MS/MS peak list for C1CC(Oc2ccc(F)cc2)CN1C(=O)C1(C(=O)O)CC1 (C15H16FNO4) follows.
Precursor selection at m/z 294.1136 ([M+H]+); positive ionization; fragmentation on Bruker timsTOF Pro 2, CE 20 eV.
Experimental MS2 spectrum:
strong (>30%): 97.0287 163.0561 208.0773 276.1036 294.1143
medium (5-30%): 113.0234 114.0551 126.0559 164.0706 182.0978 207.0463
weak (<5%): 95.0123
CCS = 166.3
